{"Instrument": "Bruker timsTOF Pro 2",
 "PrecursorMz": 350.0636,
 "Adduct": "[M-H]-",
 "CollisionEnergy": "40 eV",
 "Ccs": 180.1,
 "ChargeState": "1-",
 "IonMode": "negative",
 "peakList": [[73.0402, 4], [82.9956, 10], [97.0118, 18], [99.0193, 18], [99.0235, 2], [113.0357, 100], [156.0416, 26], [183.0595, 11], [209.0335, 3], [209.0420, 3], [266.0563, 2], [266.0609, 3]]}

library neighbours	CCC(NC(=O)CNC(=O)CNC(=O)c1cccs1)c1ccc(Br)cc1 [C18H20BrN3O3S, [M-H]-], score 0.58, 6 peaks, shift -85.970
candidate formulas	C15H17N3O3S2 (-0.7 ppm), C9H14ClF4N5O3 (-3.6 ppm), C15H14FN3O4S (+5.6 ppm), C8H17F3N5O3PS (-9.4 ppm); 108 CHNOPSFCl formulas within 10 ppm
formula	C15H17N3O3S2
smiles	O=C(CNC(=O)CNC(=O)c1cccs1)NCCc1cccs1
